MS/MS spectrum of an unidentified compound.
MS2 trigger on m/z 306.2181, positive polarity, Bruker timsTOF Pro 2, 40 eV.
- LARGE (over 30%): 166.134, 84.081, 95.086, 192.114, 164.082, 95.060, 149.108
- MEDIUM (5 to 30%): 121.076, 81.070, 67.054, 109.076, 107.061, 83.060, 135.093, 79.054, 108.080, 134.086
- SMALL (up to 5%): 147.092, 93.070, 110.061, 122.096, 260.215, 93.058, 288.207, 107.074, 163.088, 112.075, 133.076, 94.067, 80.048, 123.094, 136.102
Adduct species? [M+H]+. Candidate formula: C17H27N3O2. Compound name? 2-cyclohexyl-2-hydroxy-1-[4-(1-methyl-1H-pyrazol-5-yl)piperidin-1-yl]ethan-1-one. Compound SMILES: Cn1nccc1C1CCN(C(=O)C(O)C2CCCCC2)CC1.
